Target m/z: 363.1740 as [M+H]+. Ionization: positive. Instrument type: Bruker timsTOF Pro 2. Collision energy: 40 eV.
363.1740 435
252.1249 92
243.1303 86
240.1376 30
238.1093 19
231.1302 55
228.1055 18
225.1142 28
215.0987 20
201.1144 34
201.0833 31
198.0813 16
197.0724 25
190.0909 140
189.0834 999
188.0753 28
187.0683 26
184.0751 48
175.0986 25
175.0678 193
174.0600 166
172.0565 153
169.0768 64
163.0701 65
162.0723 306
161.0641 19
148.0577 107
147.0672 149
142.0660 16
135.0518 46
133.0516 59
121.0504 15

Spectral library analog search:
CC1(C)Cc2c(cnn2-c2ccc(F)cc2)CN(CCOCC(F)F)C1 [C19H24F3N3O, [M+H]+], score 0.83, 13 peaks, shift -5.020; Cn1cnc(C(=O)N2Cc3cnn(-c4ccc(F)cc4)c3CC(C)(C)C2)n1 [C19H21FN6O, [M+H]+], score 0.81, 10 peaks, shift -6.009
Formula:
C20H19FN6
Proposed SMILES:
CC1(C)Cc2c(cnn2-c2ccc(F)cc2)CN(c2ccnc(C#N)n2)C1
